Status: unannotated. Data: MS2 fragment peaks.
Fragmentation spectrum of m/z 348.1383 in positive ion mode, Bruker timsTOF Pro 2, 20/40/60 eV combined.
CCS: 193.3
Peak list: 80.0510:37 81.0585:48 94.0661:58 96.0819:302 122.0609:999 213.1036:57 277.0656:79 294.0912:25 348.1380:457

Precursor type [M+H]+; M(neutral) = 348.1383 - 1.0073 = 347.1310 Da.
formula_candidates=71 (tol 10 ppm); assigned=C17H21N3O3S; error=+1.9 ppm; rdbe=9
Explained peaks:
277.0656 C13H13N2O3S+, loss of C4H9N
213.1036 C13H13N2O+, loss of C4H9NO2S
122.0609 C7H8NO+, loss of C10H14N2O2S
96.0819 C6H10N+, loss of C11H12N2O3S
94.0661 C6H8N+, loss of C11H14N2O3S
Identified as Cc1ccc(C(=O)Nc2ccc(S(=O)(=O)NCC3CC3)cc2)n1C (molecular formula C17H21N3O3S).
